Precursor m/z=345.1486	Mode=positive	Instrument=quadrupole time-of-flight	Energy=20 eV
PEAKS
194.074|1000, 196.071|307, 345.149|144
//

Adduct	[M+H]+
Candidate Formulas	C13H18F2N6O3 (+1.4 ppm), C18H21ClN4O (+2.7 ppm), C11H23F2N4O4P (-3.4 ppm), C16H25O6P (+7.1 ppm); 71 CHNOPSFCl formulas within 10 ppm
Formula	C18H21ClN4O
Fragments	194.074 C11H13ClN+
Name	N-[1-(4-chlorophenyl)piperidin-4-yl]-N,5-dimethylpyrazine-2-carboxamide
Smiles	c1nc(C(=O)N(C)C2CCN(c3ccc(Cl)cc3)CC2)cnc1C
